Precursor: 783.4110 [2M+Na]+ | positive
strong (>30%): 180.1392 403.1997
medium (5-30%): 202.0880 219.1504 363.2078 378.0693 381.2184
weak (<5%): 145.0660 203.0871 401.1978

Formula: C23H28N2O3
Fragments: 403.1997 C23H28N2NaO3+; 219.1504 C13H19N2O+; 202.0880 C12H12NO2+; 180.1392 C11H18NO+; 145.0660 C10H9O+
Rdbe: 11
Groups: amide; alcohol; benzene ring
Smiles: Cc1ccc(CC(CO)CNC(=O)CNC(=O)c2ccc3c(c2)CCC3)cc1
Instrument: Bruker timsTOF Pro 2
Collision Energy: 40 eV
Ccs: 284.5
